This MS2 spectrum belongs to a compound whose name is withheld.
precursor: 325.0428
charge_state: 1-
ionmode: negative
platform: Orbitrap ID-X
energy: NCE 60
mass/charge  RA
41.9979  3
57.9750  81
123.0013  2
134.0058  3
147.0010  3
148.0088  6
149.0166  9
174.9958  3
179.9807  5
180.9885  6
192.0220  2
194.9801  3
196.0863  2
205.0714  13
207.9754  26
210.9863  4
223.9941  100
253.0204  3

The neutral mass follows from [M-H]- as 325.0428 + 1.0073 = 326.0501 Da.
Against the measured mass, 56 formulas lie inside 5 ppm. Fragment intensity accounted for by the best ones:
C10H16FN2O5PS -0.2 ppm, 92%
C6H17Cl2FN6O2S +1.8 ppm, 95%
C12H14N4O3S2 -2.0 ppm, 100%
Formula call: C12H14N4O3S2 | -2.0 ppm | RDBE 8
Annotated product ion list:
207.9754 C8H4N2OS2-, loss of C4H9N2O2
180.9885 C7H5N2S2-, loss of C5H8N2O3
41.9979 CNO-, loss of C11H13N3O2S2; cyanate
Everything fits ethyl 3-amino-4-oxo-2-thioxo-1,3,4,5,6,8-hexahydropyrido[4',3':4,5]thieno[2,3-d]pyrimidine-7(2H)-carboxylate, C12H14N4O3S2, SMILES CCOC(=O)N1CCc2c(sc3[nH]c(=S)n(N)c(=O)c23)C1.
